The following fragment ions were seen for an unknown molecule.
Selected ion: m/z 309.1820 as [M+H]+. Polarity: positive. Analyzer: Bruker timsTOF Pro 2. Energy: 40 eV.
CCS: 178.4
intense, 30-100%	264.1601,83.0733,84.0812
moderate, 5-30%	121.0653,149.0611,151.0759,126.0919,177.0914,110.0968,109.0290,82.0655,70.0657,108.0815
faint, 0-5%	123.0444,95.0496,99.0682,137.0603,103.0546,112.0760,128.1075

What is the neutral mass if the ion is [M+H]+? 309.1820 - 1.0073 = 308.1747 Da.
Of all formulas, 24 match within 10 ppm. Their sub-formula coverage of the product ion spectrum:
C9H24N8O2S +1.4 ppm, 86%
C16H24N2O4 +3.6 ppm, 100%
C9H21FN8O3 +8.6 ppm, 88%
The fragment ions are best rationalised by C16H24N2O4 (delta +3.6 ppm, RDBE 6).
Peak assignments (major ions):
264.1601 C15H22NO3+, loss of formamide (or NH3 + CO) (CH3NO)
151.0759 C9H11O2+, loss of C7H14N2O2
149.0611 C9H9O2+, loss of C7H16N2O2
126.0919 C7H12NO+, loss of C9H13NO3
121.0653 C8H9O+, loss of C8H16N2O3
84.0812 C5H10N+, loss of C11H15NO4
83.0733 C5H9N+, loss of C11H16NO4
What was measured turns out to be CCOc1ccc(OCC(O)CN2CCCC2C(N)=O)cc1, i.e. C16H24N2O4.
